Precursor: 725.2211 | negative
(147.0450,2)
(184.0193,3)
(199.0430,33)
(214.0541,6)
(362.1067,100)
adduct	[2M-H]-
formula	C18H21NO5S
precursor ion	C36H41N2O10S2-
fragments	362.1067 C18H20NO5S-, 214.0541 C9H12NO3S-, 199.0430 C9H11O3S-
smiles	c1c(S(=O)(=O)NC(Cc2ccccc2)C(=O)O)cc(C)c(OC)c1C
instrument	Bruker timsTOF Pro 2
collision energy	stepped 20/40/60 eV
ccs	250.3
